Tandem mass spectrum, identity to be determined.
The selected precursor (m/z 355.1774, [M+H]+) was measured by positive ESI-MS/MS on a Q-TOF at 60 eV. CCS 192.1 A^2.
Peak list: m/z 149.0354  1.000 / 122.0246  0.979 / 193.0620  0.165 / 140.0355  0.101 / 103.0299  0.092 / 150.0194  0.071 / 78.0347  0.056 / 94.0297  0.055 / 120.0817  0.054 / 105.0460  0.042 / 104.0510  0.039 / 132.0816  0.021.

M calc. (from [M+H]+): 355.1774 - 1.0073 = 354.1701 Da
50 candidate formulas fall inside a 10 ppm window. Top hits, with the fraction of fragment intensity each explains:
C16H23FN4O4 -0.6 ppm, 100%
C17H27N2O4P -2.0 ppm, 100%
C18H27ClN2O3 -2.5 ppm, 100%
C19H22N4O3 +2.6 ppm, 100%
C14H23ClN8O +5.0 ppm, 100%
Candidate C19H22N4O3 preferred (+2.6 ppm, RDBE 11); candidates such as C16H23FN4O4 achieve the same coverage only with more heteroatom kinds.
Reading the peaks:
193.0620 C9H9N2O3+, loss of C10H14N2
150.0194 C7H4NO3+, loss of C12H19N3
149.0354 C7H5N2O2+, loss of C12H18N2O
122.0246 C6H4NO2+, loss of C13H19N3O
120.0817 C8H10N+, loss of C11H13N3O3
105.0460 C6H5N2+, loss of C13H18N2O3
103.0299 C6H3N2+, loss of C13H20N2O3
94.0297 C5H4NO+, loss of C14H19N3O2
78.0347 C5H4N+, loss of C14H19N3O3
In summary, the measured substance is O=C(O)c1ccc(C(=O)NCCN2CCN(c3ccccc3)CC2)nc1, of composition C19H22N4O3.
